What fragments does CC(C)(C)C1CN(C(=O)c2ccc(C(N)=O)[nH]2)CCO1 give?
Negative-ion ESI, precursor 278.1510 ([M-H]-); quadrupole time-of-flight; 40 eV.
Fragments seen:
mz,intensity
109.0410,100
110.0250,92
153.0299,78
278.1519,40
91.0300,24
135.0576,24
66.0348,21
191.1184,19
178.0622,18
108.0322,15
205.1351,7
149.0699,6
131.0616,6
134.0345,4
123.0571,4
124.1122,4
260.1412,4
234.1263,3
159.0429,3
160.0523,3
Ion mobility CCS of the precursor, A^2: 170.7
